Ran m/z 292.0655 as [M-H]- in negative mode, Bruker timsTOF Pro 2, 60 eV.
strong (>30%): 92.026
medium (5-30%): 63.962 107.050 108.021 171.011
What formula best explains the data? C14H15NO4S. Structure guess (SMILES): COc1ccc(S(=O)(=O)Nc2ccc(C)cc2O)cc1.
